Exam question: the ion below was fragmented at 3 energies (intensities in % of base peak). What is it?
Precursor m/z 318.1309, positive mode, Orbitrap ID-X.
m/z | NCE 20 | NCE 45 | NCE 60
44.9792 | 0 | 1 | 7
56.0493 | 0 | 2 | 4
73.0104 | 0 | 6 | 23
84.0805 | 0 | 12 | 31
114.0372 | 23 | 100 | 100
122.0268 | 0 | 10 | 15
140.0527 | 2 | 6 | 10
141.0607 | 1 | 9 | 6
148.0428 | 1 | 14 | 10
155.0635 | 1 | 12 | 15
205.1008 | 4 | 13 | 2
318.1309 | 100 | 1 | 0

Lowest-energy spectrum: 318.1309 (C13H24N3O2S2+) on top. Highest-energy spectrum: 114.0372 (C5H8NS+) on top.
Adduct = [M+H]+
Fragments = 205.1008 C8H17N2O2S+, 155.0635 C7H11N2S+, 148.0428 C5H10NO2S+, 140.0527 C7H10NS+, 122.0268 C3H8NO2S+, 114.0372 C5H8NS+, 84.0805 C5H10N+
Formula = C13H23N3O2S2
Smiles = n1c(C)sc(C(C)N(C)S(=O)(=O)N2CCCCC2)c1C
